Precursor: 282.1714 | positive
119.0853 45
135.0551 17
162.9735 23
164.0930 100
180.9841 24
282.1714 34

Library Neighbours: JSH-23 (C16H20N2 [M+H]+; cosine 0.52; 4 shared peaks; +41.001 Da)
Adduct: [M+H-H2O]+
Formula: C16H21N5O
Fragments: 164.0930 C7H10N5+
Groups: amide; pyrazole
Smiles: Cn1ccc(-c2[nH]ncc2C(=O)NC2CC23CCCCC3)n1
Instrument: Orbitrap ID-X
Collision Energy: 20% (normalized)
